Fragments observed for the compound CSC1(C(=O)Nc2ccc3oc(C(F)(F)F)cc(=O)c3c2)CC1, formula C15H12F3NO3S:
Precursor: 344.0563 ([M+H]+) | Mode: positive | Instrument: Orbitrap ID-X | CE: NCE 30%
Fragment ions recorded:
44.9791	8
53.0383	4
58.9946	6
85.0101	6
87.0258	100
